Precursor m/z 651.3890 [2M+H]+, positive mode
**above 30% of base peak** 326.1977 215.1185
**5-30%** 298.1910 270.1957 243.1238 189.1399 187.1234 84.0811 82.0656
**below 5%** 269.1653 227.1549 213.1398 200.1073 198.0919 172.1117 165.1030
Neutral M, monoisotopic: 325.1903. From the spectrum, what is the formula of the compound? C18H23N5O. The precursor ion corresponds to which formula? C36H47N10O2+. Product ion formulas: 326.1977 C18H24N5O+; 243.1238 C13H15N4O+; 84.0811 C5H10N+; 82.0656 C5H8N+. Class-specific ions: 84.0811 = tetrahydropyridinium (piperidine type). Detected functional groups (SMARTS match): amide, secondary amine, benzene ring, piperidine. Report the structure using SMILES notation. Cc1ccc2c(c1)N(C(=O)c1nnn(C3CCNCC3)c1C)CC2. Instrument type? Bruker timsTOF Pro 2. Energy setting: 40 eV. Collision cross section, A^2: 270.9.
